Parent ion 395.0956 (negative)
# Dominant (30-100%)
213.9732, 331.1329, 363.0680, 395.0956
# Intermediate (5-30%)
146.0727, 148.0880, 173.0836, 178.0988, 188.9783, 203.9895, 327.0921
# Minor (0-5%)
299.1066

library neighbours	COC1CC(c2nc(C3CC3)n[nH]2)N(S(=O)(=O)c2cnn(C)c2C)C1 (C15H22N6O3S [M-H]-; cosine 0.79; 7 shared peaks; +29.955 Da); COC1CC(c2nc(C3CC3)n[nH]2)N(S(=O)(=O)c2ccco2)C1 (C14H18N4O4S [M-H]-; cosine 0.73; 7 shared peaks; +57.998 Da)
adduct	[M-H]-
formula	C17H21ClN4O3S
smiles	COC1CC(c2nc(C3CC3)n[nH]2)N(S(=O)(=O)c2c(C)cccc2Cl)C1
instrument	Bruker timsTOF Pro 2
collision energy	20 eV
ccs	181.9
